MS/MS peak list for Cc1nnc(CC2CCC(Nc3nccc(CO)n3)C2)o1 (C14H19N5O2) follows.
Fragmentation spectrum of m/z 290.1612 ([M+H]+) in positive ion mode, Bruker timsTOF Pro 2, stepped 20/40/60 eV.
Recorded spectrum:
strong (>30%): 290.1617
medium (5-30%): 81.0456 99.0560 108.0563 126.0669 165.1033 234.1244 248.1514 272.1509
CCS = 166.4
